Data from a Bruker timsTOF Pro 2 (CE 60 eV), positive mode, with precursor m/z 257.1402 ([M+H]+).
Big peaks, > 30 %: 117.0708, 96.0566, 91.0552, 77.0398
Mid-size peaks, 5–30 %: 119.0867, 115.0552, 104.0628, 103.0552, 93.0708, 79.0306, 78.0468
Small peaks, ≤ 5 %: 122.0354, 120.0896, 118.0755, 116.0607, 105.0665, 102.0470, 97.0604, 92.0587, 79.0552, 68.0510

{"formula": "C14H16N4O", "smiles": "Cc1ccccc1C(C)NC(=O)Nc1cccnn1"}
